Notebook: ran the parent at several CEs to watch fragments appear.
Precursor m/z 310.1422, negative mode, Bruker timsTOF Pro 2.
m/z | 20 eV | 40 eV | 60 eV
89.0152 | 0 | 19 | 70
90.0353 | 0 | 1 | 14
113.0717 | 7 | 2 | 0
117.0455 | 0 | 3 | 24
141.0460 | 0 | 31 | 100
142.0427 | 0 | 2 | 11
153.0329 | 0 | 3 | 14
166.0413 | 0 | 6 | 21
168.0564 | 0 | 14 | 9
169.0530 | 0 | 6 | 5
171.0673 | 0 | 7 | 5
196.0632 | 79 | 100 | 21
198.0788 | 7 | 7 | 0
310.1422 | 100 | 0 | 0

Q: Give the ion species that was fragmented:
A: [M-H]-
Q: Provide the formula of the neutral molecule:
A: C15H17N7O
Q: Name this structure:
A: N-(propan-2-yl)-2-{[3-(pyridin-2-yl)-[1,2,4]triazolo[4,3-b]pyridazin-6-yl]amino}acetamide
Q: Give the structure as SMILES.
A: CC(C)NC(=O)CNc1ccc2nnc(-c3ccccn3)n2n1
